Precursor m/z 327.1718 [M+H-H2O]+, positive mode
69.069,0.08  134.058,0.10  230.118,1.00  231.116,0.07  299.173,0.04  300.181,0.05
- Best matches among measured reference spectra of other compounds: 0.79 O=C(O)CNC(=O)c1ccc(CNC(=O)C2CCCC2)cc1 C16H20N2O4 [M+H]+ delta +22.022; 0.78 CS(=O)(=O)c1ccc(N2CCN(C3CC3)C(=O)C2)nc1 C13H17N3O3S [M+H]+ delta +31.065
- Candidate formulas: C12H21F5N6 (+0.9 ppm), C12H30ClN4O3P (+2.0 ppm), C19H24N2O4 (+4.3 ppm), C19H27ClF2O (+9.4 ppm); 52 CHNOPSFCl formulas within 10 ppm
- Which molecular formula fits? C19H24N2O4
- Assign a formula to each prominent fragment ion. 299.173 C18H23N2O2+; 230.118 C14H16NO2+; 134.058 C8H8NO+; 69.069 C5H9+
- Identify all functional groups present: carboxylic acid; amide; benzene ring
- SMILES: C(=O)(NCc1ccc(C(=O)NC2(C(=O)O)CCC2)cc1)C1CCCC1
- Instrument: Bruker timsTOF Pro 2
- CE: 20/40/60 eV combined
- CCS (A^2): 190.1
